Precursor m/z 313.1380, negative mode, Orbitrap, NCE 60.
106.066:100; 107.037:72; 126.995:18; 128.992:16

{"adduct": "[M-H]-", "formula": "C18H22N2OS", "fragments": "107.037 C6H5NO-; 106.066 C7H8N-", "smiles": "CCCCOc1ccc(NC(=S)Nc2ccc(C)cc2)cc1"}
